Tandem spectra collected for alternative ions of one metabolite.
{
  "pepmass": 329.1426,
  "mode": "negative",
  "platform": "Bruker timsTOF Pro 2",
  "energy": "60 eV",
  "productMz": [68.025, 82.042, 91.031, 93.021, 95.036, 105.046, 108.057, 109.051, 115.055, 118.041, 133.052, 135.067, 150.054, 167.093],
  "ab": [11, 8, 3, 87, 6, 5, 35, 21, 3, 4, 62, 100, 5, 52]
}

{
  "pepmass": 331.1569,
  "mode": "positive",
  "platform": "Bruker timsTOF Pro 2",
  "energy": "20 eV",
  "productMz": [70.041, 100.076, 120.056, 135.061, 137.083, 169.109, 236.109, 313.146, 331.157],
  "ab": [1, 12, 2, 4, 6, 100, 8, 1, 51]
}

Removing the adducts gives 330.1499 from 329.1426 as [M-H]-, 330.1496 from 331.1569 as [M+H]+.
Suggest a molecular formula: C17H19FN4O2
MS2 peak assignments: from the [M+H]+ precursor, 236.109 C13H15FNO2+, 135.061 C9H8F+, 100.076 C5H10NO+
Proposed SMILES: COC1CC(c2ncn[nH]2)N(C(=O)CC=Cc2ccccc2F)C1
Which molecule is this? 4-(2-fluorophenyl)-1-[(2S,4R)-4-methoxy-2-(1H-1,2,4-triazol-5-yl)pyrrolidin-1-yl]but-3-en-1-one
